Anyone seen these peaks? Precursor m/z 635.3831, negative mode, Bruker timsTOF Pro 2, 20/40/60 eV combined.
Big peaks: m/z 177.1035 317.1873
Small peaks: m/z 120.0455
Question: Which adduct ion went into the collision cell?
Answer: [2M-H]-
Question: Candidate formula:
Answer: C18H26N2O3
Question: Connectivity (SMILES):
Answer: O=C(C(O)C1CCCCC1)N1CCN(c2cccc(O)c2)CC1
